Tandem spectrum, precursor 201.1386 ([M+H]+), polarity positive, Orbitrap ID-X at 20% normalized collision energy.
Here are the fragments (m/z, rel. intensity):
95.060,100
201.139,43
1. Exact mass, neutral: 200.1313
2. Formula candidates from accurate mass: C13H16N2 (-0.1 ppm)
3. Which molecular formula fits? C13H16N2
4. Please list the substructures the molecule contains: benzene ring; imidazole
5. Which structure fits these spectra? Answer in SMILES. Cc1cccc(C(C)c2cnc[nH]2)c1C
